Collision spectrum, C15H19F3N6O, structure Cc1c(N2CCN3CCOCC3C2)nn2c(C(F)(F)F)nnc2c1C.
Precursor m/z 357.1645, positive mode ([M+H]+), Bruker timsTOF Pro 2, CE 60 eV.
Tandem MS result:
dominant [> 30 %]:
238.091	161.096	133.071	160.088	146.072	258.097 [C10H11F3N5+]	107.061
intermediate [5–30 %]:
224.075	82.066 [C5H8N+]	135.093	108.082	119.061
CCS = 174.3
